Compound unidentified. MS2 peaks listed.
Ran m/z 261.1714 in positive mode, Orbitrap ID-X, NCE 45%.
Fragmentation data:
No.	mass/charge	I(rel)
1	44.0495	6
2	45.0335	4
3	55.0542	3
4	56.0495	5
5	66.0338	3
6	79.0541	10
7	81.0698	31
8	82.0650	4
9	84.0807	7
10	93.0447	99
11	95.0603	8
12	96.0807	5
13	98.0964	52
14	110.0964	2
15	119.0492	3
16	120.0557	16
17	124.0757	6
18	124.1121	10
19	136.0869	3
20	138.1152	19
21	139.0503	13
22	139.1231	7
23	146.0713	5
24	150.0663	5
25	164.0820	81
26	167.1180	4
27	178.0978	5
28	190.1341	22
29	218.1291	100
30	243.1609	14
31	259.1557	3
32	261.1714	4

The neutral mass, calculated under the [M+H]+ assumption, is 261.1714 - 1.0073 = 260.1641 Da.
Considering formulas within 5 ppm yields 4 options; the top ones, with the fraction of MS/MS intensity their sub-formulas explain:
C14H20N4O +1.6 ppm, 98%
C11H21FN4O2 -2.8 ppm, 33%
C12H25N2O2P -4.8 ppm, 33%
Formula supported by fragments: C14H20N4O, +1.6 ppm, RDBE 7.
Fragments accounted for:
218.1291 C12H16N3O+, loss of C2H5N
164.0820 C8H10N3O+, loss of C6H11N
98.0964 C6H12N+, loss of C8H9N3O
93.0447 C5H5N2+, loss of C9H16N2O
81.0698 C6H9+, loss of C8H12N4O
Fragment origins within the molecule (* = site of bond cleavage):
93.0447 *c1ccnc(C)n1
Taken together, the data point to Cc1nccc(C(=O)N2CCN3CCCCC3C2)n1 (C14H20N4O).
